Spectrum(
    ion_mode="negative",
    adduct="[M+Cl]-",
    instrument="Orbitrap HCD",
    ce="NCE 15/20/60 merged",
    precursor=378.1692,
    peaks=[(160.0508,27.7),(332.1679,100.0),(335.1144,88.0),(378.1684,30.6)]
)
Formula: C18H25N5O2
Fragments: 160.0508 C8H6N3O-
Smiles: c1c(NC(=O)NCCC2CCN(C)CC2)cccc1-c1noc(C)n1
